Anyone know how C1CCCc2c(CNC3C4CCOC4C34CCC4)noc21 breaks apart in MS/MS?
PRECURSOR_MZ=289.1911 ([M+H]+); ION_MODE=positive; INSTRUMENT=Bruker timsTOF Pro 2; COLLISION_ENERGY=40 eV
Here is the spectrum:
strong (30-100%): 67.055 77.040 79.055 81.071 91.055 93.071 109.065. medium (5-30%): 81.035 83.050 95.050 95.086 105.070 107.086 109.102 117.070 119.086 122.097 136.076 137.097 153.103.
